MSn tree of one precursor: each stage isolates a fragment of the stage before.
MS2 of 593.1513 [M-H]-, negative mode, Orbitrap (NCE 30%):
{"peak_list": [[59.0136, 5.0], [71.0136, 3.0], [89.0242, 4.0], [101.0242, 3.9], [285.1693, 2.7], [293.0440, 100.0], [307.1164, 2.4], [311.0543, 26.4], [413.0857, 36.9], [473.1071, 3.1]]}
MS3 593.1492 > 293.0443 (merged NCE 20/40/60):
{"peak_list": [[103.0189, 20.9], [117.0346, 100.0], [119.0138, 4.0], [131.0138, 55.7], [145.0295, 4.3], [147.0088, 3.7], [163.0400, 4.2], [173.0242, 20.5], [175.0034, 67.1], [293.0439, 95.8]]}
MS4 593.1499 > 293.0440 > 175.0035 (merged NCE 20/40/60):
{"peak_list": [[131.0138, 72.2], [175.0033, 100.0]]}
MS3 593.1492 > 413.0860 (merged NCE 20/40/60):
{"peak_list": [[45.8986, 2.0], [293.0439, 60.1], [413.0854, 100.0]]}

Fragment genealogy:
C27H29O15- -(C10H20O10)-> C17H9O5- -(C8H6O)-> C9H3O4-
C27H29O15- -(C6H12O6)-> C21H17O9-
{"formula": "C27H30O15", "class": "Flavonoid glycosides", "np_class": "Shikimates and Phenylpropanoids; Flavonoids", "smiles": "O=c1cc(-c2ccc(O)cc2)oc2c(C3OC(CO)C(O)C(O)C3OC3OC(CO)C(O)C(O)C3O)c(O)cc(O)c12"}
